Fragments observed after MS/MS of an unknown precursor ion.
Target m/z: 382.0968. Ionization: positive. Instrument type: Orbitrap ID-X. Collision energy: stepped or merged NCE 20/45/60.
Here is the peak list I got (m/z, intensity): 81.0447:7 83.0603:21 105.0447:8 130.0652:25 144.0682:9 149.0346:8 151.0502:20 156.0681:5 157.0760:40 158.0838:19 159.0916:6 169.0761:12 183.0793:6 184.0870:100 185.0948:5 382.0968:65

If [M+H]+ is correct, the neutral compound is 382.0968 - 1.0073 = 381.0895 Da.
With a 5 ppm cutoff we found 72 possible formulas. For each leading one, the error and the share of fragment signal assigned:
C18H15N5O3S -0.1 ppm, 100%
C17H17ClFN3O4 +0.9 ppm, 100%
C16H17FN3O5P +1.4 ppm, 100%
C12H16N9O2PS +2.6 ppm, 100%
Tied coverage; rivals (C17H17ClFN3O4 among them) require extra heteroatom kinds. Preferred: C18H15N5O3S, -0.1 ppm, RDBE 14.
Product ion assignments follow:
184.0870 C11H10N3+, loss of C7H6N2O3S
169.0761 C11H9N2+, loss of C7H7N3O3S
158.0838 C10H10N2+, loss of C8H6N3O3S
157.0760 C10H9N2+, loss of C8H7N3O3S
144.0682 C9H8N2+, loss of C9H8N3O3S
105.0447 C6H5N2+, loss of C12H11N3O3S
81.0447 C4H5N2+, loss of C14H11N3O3S
So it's n1cc2c(n1-c1ccccc1)CN(S(=O)(=O)c1ccc3[nH]c(=O)[nH]c3c1)C2, which fits C18H15N5O3S.
